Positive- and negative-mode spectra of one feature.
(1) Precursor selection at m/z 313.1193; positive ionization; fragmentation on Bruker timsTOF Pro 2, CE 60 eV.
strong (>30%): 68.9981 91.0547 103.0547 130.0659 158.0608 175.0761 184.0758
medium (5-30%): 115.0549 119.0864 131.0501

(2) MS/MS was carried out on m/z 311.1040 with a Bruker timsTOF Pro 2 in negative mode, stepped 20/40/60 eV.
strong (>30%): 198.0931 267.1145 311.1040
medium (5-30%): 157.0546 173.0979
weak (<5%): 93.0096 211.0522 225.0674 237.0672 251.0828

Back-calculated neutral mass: 312.1120 from 313.1193 as [M+H]+, 312.1113 from 311.1040 as [M-H]-.
1. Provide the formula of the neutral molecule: C17H16N2O4
2. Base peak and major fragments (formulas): from the [M+H]+ precursor, 131.0501 C9H7O+, 119.0864 C9H11+, 115.0549 C9H7+, 103.0547 C8H7+, 91.0547 C7H7+
3. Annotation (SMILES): CC1(C)Cc2cc(C=Cc3ncc(C(=O)O)c(=O)[nH]3)ccc2O1
